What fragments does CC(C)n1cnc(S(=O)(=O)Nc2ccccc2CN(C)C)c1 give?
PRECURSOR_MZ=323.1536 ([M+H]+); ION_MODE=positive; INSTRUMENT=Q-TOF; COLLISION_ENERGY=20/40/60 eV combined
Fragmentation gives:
[
118.0655;82,
145.0766;83,
172.0875;66,
214.1346;20,
278.0964;100,
323.1541;81
]
